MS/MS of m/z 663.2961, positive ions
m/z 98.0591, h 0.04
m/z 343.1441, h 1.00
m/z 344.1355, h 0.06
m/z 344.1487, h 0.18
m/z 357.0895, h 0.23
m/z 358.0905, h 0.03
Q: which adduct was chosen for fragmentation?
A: [2M+Na]+
Q: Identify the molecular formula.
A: C17H21FN2O3
Q: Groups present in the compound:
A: amide, lactam, benzene ring, aryl fluoride
Q: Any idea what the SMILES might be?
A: O=C1CCCC(C(=O)Nc2ccc(F)cc2OC2CCCC2)N1
Q: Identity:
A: (2R)-N-[2-(cyclopentyloxy)-4-fluorophenyl]-6-oxopiperidine-2-carboxamide
Q: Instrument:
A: Bruker timsTOF Pro 2
Q: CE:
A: 60 eV
Q: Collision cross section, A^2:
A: 252.2
